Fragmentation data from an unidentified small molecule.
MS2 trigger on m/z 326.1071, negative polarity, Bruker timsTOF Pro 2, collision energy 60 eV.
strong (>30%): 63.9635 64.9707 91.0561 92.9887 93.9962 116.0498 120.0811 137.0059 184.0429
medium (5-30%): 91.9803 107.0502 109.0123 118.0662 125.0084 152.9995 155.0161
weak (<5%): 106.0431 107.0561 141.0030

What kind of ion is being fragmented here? [M-H]-
State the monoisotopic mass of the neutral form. 327.1140
Precursor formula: C15H20NO5S-
Annotated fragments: 93.9962 CH4NO2S-, 92.9887 CH3NO2S-, 91.0561 C7H7-, 64.9707 HO2S-, 63.9635 O2S-
What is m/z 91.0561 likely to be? C7H7-
Assign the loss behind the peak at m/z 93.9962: C14H16O3
Molecular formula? C15H21NO5S
DBE: 6
What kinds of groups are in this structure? carboxylic acid, alcohol, sulfonamide, benzene ring
Name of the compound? 2-methyl-3-{methyl[(1r,4r)-4-hydroxycyclohexyl]sulfamoyl}benzoic acid
Structural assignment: OC(=O)c1cccc(S(=O)(=O)N(C)C2CCC(O)CC2)c1C
